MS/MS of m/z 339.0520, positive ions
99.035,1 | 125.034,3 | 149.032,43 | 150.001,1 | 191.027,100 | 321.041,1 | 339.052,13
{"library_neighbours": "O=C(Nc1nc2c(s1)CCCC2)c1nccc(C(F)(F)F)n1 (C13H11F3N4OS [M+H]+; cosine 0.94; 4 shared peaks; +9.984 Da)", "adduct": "[M+H]+", "formula": "C14H9F3N4OS", "fragments": "191.027 C9H7N2OS+; 149.032 C5H4F3N2+", "smiles": "Cc1nc2cc(NC(=O)c3nccc(C(F)(F)F)n3)ccc2s1", "instrument": "Orbitrap ID-X", "collision_energy": "45% (normalized)"}
